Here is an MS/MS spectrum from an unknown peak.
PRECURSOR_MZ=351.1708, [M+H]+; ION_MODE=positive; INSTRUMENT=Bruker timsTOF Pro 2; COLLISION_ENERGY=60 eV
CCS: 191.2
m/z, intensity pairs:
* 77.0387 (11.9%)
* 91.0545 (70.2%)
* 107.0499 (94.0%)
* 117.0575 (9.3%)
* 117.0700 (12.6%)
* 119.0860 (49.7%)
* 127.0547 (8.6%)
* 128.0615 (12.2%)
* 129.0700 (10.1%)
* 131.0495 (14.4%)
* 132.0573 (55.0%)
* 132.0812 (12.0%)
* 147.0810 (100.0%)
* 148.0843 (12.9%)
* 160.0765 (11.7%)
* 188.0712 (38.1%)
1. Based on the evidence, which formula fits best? C21H22N2O3
2. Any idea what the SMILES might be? CN1C(=O)CCc2cc(C(=O)NC3CCCc4c(O)cccc43)ccc21
3. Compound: N-(5-hydroxy-1,2,3,4-tetrahydronaphthalen-1-yl)-1-methyl-2-oxo-1,2,3,4-tetrahydroquinoline-6-carboxamide
